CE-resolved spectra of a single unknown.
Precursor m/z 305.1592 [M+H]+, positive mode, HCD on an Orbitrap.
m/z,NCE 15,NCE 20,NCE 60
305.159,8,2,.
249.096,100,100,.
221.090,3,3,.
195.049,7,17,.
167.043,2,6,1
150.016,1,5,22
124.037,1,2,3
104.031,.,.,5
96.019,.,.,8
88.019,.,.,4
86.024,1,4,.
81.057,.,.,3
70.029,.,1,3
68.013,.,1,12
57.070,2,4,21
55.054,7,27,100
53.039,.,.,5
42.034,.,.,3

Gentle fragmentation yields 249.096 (C9H12F3N4O+) as the main ion, while stronger fragmentation makes 55.054 (C4H7+) the main ion.
What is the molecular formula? C13H19F3N4O. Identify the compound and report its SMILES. CC(C)(C)n1cc(C(=O)N(CC(F)(F)F)C2CCC2)nn1.
